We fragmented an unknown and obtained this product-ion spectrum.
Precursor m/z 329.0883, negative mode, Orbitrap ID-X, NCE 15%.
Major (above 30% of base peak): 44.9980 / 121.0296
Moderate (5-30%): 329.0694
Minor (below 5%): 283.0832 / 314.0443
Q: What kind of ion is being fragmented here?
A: [M+HCOO]-
Q: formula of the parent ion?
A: C14H17O9-
Q: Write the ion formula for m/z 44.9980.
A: CHO2-
Q: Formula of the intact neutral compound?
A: C13H16O7
Q: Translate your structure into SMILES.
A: O=Cc1ccc(OC2OC(CO)C(O)C(O)C2O)cc1
Q: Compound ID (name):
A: Helicide
